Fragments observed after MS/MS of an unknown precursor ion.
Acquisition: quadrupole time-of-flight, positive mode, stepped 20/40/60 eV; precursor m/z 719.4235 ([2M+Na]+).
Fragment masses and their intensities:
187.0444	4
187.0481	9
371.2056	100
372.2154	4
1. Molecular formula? C18H28N4O3
2. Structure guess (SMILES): COc1cccc(CNC(=O)N2CCN(C3CCOCC3)CC2C)n1
